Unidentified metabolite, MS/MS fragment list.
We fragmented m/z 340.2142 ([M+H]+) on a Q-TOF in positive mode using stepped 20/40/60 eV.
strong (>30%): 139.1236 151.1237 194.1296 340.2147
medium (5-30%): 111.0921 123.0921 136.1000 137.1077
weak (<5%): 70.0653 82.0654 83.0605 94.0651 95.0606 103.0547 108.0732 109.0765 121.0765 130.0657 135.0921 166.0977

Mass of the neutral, [M+H]+ basis: 340.2142 - 1.0073 = 339.2069 Da
The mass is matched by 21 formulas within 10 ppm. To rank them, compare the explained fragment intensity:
C16H26FN5O2 -0.4 ppm, 99%
C17H30N3O2P -1.9 ppm, 99%
C19H25N5O +3.0 ppm, 99%
Coverage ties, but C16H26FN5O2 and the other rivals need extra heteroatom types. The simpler C19H25N5O is right (+3.0 ppm; RDBE 10).
Taking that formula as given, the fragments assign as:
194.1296 C10H16N3O+, loss of C9H10N2
151.1237 C9H15N2+, loss of C10H11N3O
139.1236 C8H15N2+, loss of C11H11N3O
137.1077 C8H13N2+, loss of C11H13N3O
136.1000 C8H12N2+, loss of C11H14N3O
123.0921 C7H11N2+, loss of C12H15N3O
111.0921 C6H11N2+, loss of C13H15N3O
So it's C(NC(=O)NC(C)c1ccc(C#N)cc1)c1c(CC)nn(C)c1CC, which fits C19H25N5O.
